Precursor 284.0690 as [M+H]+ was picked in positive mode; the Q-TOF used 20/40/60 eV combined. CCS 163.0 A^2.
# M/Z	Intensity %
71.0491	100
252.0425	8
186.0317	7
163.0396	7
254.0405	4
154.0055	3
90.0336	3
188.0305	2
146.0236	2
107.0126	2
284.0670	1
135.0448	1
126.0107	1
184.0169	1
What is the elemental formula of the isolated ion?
C13H15ClNO4+
Determine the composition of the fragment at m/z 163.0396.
C9H7O3+
What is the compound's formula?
C13H14ClNO4
What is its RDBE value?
7
Any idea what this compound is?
methyl 4-chloro-3-(oxolane-2-amido)benzoate
Putative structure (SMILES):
COC(=O)c1ccc(Cl)c(NC(=O)C2CCCO2)c1
